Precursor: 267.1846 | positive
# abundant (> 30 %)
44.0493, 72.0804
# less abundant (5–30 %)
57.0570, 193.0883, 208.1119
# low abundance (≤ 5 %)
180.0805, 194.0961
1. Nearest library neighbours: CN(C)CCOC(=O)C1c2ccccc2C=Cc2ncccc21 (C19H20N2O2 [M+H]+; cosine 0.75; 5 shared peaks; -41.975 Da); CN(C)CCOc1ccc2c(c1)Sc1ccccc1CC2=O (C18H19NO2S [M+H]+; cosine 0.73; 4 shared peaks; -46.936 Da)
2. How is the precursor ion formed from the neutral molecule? [M+H]+
3. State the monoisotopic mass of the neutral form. 266.1783
4. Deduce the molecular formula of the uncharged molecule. C18H22N2
5. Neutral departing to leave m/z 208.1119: C3H9N
6. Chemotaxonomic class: Benzazepines / Dibenzazepines
7. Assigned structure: N(C)CCCN1c2ccccc2CCc2ccccc21
8. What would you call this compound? desipramine
9. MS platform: Orbitrap ID-X
10. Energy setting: 60% (normalized)
